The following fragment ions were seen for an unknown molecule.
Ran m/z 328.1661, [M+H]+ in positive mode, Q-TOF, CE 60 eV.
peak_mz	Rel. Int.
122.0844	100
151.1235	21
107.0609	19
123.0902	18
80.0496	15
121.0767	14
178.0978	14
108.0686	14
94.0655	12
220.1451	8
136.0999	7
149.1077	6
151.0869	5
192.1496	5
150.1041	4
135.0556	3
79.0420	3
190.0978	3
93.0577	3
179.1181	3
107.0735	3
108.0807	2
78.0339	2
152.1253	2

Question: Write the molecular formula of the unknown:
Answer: C18H21N3O3
Question: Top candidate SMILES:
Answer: CN(CC1COc2ccccc2O1)C(=O)c1ccnc(N(C)C)c1
Question: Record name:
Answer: N-[(2,3-dihydro-1,4-benzodioxin-2-yl)methyl]-2-(dimethylamino)-N-methylpyridine-4-carboxamide
